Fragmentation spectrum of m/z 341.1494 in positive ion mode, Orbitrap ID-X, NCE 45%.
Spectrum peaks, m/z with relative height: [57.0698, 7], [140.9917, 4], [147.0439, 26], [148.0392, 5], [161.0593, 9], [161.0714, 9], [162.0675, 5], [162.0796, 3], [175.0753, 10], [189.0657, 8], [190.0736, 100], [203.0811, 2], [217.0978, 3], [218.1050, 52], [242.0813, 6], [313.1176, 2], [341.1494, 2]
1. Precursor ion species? [M+H]+
2. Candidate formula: C19H20N2O4
3. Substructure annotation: phenol; methoxy; benzene ring; pyrazole
4. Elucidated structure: CCOc1ccc(-c2n[nH]c(C)c2Oc2cccc(OC)c2)c(O)c1
